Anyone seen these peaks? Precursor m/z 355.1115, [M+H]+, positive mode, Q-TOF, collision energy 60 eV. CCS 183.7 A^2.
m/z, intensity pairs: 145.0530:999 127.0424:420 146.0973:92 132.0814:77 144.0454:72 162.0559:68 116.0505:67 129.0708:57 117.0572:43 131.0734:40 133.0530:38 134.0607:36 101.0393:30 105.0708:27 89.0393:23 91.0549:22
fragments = 146.0973 C10H12N+; 145.0530 C9H7NO+; 132.0814 C9H10N+
diagnostic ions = 91.0549 = benzyl/tropylium
formula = C19H18N2O3S
groups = sulfonamide, benzene ring, pyridine
smiles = c1ccc2c(c1)CCN(S(=O)(=O)c1ccc3[nH]c(=O)ccc3c1)C2C
